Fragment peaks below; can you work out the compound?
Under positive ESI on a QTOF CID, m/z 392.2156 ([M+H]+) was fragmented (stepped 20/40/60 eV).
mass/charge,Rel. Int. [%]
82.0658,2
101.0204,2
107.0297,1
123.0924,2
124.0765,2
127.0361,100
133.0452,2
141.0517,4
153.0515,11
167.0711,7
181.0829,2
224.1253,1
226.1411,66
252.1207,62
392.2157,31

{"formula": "C21H27F2N3O2", "smiles": "N(CCc1c(C)noc1C)C(=O)N1CCC(CCc2ccc(F)cc2F)CC1", "name": "4-[2-(2,4-difluorophenyl)ethyl]-N-[2-(3,5-dimethyl-1,2-oxazol-4-yl)ethyl]piperidine-1-carboxamide"}
